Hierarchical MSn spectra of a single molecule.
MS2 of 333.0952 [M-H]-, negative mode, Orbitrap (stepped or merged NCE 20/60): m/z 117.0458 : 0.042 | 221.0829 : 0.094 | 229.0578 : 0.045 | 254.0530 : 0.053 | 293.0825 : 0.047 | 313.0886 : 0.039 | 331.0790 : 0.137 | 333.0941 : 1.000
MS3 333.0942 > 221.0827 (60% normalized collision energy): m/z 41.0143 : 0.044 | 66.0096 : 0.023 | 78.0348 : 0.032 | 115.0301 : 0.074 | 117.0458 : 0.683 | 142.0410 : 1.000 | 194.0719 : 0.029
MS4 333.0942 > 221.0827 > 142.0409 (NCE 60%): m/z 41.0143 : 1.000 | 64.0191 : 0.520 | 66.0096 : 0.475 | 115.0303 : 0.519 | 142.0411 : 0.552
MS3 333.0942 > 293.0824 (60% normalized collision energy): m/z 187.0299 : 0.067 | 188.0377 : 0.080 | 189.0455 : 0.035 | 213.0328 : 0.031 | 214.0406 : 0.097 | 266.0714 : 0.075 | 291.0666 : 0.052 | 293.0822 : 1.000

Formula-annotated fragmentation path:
C19H11F2N4- -(C6H2F2)-> C13H9N4- -(C5H5N)-> C8H4N3-
C19H11F2N4- -(F2H2)-> C19H9N4-
Formula	C19H12F2N4
Class	Organoheterocyclic compounds > Diazines > Pyrimidines and pyrimidine derivatives
Smiles	Fc1ccc(Nc2nc(-c3ccncc3)nc3ccccc23)cc1F
